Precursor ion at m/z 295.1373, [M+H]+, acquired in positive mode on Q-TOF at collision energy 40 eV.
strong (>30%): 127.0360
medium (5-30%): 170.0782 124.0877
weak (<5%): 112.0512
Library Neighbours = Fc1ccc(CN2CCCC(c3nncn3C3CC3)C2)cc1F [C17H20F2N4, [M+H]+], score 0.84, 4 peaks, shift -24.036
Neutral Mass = 294.1292
Formula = C14H16F2N4O
Precursor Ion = C14H17F2N4O+
Groups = tertiary amine, benzene ring, piperidine, aryl fluoride
Smiles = c1(CN2CCCC(c3nnc(N)o3)C2)c(F)cccc1F
Name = 5-{1-[(2,6-difluorophenyl)methyl]piperidin-3-yl}-1,3,4-oxadiazol-2-amine
